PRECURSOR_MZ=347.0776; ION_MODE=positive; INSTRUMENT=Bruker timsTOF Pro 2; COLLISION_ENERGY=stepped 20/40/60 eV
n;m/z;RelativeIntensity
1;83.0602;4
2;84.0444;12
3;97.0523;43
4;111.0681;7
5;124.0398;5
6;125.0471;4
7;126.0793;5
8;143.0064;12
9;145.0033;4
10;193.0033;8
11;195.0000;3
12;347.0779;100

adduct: [M+H]+
formula: C15H14ClF3N2O2
groups: amide; benzene ring; trifluoromethyl; aryl chloride
name: N-[1-(4-chlorophenyl)-2,2,2-trifluoroethyl]-N,2,4-trimethyl-1,3-oxazole-5-carboxamide
smiles: Cc1nc(C)c(C(=O)N(C)C(c2ccc(Cl)cc2)C(F)(F)F)o1
